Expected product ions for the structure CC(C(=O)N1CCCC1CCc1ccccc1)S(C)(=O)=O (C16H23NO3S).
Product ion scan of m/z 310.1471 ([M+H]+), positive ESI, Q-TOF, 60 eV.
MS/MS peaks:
129.0698; I=98 (C10H9+)
117.0703; I=387 (C9H9+)
115.0545; I=320 (C9H7+)
105.0700; I=56 (C8H9+)
98.0603; I=74 (C5H8NO+)
91.0544; I=1000 (C7H7+)
Collision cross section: 163.3
